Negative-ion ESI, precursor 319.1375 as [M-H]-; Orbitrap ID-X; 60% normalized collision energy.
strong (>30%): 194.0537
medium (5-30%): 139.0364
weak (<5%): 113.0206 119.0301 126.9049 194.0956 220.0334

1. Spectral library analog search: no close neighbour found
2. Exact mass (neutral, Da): 320.1449
3. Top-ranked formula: C16H18F2N4O
4. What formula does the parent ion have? C16H17F2N4O-
5. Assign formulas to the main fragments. 194.0537 C9H6F2N3-
6. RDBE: 9
7. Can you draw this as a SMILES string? O=C(CCC1CCNC1)Nc1cc(-c2cc(F)cc(F)c2)[nH]n1
